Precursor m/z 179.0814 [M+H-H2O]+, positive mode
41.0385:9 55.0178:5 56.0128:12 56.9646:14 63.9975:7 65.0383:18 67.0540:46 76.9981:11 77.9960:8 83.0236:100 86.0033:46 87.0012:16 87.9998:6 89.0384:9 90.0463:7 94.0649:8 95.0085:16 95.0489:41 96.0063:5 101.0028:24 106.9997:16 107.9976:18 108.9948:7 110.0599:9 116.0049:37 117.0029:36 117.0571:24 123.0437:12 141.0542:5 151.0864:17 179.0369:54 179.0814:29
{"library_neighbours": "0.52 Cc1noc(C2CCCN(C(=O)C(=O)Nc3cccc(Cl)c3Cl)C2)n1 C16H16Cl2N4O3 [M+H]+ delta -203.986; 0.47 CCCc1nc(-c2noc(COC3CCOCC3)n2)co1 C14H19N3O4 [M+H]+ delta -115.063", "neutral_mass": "196.0848", "candidate_formulas": "C9H12N2O3 (-0.5 ppm), C7H14F2N2S (+0.6 ppm)", "formula": "C9H12N2O3", "fragments": "151.0864 C8H11N2O+; 95.0489 C6H7O+; 83.0236 C3H3N2O+; 67.0540 C5H7+; 65.0383 C5H5+", "smiles": "Cc1noc(C2C(C(=O)O)C2(C)C)n1", "instrument": "Orbitrap ID-X, MSn scans merged into one pseudo-MS2", "collision_energy": "NCE 20/30/40/60 merged"}
